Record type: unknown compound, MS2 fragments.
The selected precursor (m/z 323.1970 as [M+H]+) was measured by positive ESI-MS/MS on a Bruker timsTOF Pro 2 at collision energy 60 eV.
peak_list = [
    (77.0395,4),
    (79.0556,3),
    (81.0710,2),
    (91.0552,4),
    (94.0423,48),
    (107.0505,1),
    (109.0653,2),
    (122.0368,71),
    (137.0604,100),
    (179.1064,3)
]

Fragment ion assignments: 137.0604 C8H9O2+; 122.0368 C7H6O2+; 94.0423 C6H6O+; 91.0552 C7H7+; 77.0395 C6H5+
Formula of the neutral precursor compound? C17H26N2O4
Compute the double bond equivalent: 6
Propose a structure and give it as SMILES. COc1ccc(CN2CCOC(C)C2C(N)=O)cc1OCCC
